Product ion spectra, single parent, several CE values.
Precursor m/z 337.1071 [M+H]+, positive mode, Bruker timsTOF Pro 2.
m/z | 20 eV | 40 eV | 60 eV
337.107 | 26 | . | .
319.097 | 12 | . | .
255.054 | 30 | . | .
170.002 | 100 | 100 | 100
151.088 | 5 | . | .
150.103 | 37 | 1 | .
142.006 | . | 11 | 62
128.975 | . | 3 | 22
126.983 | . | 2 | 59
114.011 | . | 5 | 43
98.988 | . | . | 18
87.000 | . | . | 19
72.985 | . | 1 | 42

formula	C15H17ClN4O3
smiles	COc1ncc(C(=O)NC2CCOC2c2cnn(C)c2)cc1Cl
name	5-chloro-6-methoxy-N-[(2R,3S)-2-(1-methyl-1H-pyrazol-4-yl)oxolan-3-yl]pyridine-3-carboxamide
